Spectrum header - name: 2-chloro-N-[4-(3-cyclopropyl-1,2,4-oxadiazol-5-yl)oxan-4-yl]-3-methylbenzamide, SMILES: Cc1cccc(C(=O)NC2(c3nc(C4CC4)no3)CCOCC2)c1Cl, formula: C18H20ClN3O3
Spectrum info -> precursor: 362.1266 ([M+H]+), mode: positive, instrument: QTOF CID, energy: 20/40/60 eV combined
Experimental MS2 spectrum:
(89.0388, 0.059) "C7H5+" | (99.0000, 0.024) | (125.0159, 0.292) "C7H6Cl+" | (153.0108, 1.000) "C8H6ClO+" | (170.0372, 0.020) "C8H9ClNO+" | (193.0976, 0.054) "C10H13N2O2+" | (362.1260, 0.058) "C18H21ClN3O3+"
Collision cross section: 183.2
